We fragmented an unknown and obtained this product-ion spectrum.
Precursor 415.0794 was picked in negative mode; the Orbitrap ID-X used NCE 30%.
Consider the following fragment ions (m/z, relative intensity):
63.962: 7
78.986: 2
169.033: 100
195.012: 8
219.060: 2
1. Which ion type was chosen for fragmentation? [M-H]-
2. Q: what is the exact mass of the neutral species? 416.0864
3. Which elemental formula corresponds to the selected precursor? C20H19N2O4S2-
4. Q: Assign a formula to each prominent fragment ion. 195.012 C9H7O3S-; 169.033 C8H9O2S-; 63.962 O2S-
5. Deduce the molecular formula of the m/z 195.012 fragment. C9H7O3S-
6. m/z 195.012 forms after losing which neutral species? C11H12N2OS
7. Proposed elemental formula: C20H20N2O4S2
8. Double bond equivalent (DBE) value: 12
9. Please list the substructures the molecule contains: amide; sulfone; methoxy; benzene ring; thiazole
10. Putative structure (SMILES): COc1ccc(-c2nc(NC(=O)CS(=O)(=O)c3ccc(C)cc3)sc2C)cc1
